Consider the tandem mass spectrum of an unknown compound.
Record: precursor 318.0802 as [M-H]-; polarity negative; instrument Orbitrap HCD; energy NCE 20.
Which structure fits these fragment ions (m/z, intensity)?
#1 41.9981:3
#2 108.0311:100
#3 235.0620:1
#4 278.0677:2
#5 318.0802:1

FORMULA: C14H11F2N5O2
SMILES: FC(F)C1Oc2ccccc2CC1c1nc(-c2ncn[nH]2)no1
